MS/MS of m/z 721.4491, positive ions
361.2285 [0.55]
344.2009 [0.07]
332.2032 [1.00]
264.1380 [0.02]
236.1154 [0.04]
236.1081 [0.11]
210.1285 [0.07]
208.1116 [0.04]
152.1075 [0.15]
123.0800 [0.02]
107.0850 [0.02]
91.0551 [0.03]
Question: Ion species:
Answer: [2M+H]+
Question: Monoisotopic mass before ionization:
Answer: 360.2213
Question: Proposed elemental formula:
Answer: C21H29FN2O2
Question: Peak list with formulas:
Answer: 361.2285 C21H30FN2O2+; 236.1081 C13H15FNO2+; 210.1285 C12H17FNO+; 152.1075 C9H14NO+
Question: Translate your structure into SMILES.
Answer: C1C(C(=O)N2CCC(c3ccc(OC)c(F)c3)C2C)CC12CCNCC2
Question: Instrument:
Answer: Bruker timsTOF Pro 2
Question: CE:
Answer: 60 eV
Question: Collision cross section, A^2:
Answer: 267.3
